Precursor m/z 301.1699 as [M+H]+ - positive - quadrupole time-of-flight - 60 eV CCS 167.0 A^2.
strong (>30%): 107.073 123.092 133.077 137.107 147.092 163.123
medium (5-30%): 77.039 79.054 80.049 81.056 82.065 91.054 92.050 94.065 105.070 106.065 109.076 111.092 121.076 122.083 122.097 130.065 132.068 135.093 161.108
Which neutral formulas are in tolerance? C10H25FN4O3S (-1.7 ppm), C13H24N4O2S (+2.1 ppm), C11H26FN2O4P (+4.0 ppm); 21 CHNOPSFCl formulas within 10 ppm
Identify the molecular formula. C13H24N4O2S
What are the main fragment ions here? 147.092 C9H11N2+; 133.077 C8H9N2+; 123.092 C7H11N2+
Proposed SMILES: c1(C)nn(C)c(C)c1C1CCCN1CCCS(N)(=O)=O
